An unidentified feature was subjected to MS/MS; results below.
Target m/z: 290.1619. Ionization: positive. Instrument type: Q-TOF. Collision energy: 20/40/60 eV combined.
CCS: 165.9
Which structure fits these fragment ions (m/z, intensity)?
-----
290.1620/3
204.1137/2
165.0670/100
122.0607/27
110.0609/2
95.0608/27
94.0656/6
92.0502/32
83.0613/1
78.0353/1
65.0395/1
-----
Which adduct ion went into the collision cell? [M+H]+. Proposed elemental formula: C14H19N5O2. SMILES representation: COc1ncccc1CNC(=O)N(C)Cc1cnn(C)c1.
